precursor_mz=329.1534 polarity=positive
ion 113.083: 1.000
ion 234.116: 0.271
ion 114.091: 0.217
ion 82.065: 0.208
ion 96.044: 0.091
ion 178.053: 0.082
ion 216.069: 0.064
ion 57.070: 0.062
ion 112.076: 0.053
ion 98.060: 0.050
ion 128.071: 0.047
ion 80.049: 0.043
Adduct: [M+H]+
Candidate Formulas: C15H24N2O4S (+1.4 ppm), C8H19ClF2N10 (+3.2 ppm), C16H17FN6O (+4.1 ppm), C9H25N6O3PS (+4.5 ppm); 27 CHNOPSFCl formulas within 5 ppm
Formula: C15H24N2O4S
Fragments: 234.116 C10H20NO3S+; 216.069 C9H14NO3S+; 178.053 C6H12NO3S+; 114.091 C6H12NO+; 113.083 C6H11NO+; 96.044 C5H6NO+; 82.065 C5H8N+; 57.070 C4H9+
Groups: methoxy, sulfonamide, pyridine, pyrrolidine
Smiles: C(Oc1cccnc1)C1CC(OC)CN1S(=O)(=O)CC(C)C
Instrument: Orbitrap ID-X
Collision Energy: NCE 30%
